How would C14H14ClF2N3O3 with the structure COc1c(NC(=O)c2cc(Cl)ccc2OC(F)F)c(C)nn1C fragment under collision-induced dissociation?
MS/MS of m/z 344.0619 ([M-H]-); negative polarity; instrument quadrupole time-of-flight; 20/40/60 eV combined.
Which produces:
125.0592, 5%
125.9878, 33%
126.9955, 21% C6H4ClO-
152.0467, 7% C6H6N3O2-
153.9830, 14%
279.0417, 58% C12H10ClN3O3-
294.0654, 100% C13H13ClN3O3-
Collision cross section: 174.5
